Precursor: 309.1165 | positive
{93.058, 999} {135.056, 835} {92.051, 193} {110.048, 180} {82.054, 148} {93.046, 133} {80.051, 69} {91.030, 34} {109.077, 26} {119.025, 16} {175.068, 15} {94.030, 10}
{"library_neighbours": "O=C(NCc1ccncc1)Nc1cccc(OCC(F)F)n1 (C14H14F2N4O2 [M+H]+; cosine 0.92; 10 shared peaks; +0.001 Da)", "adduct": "[M+H]+", "formula": "C14H14F2N4O2", "fragments": "82.054 C4H6N2+", "smiles": "O=C(NCc1cccnc1)Nc1cccc(OCC(F)F)n1", "instrument": "Bruker timsTOF Pro 2", "collision_energy": "60 eV", "ccs": "169.8"}
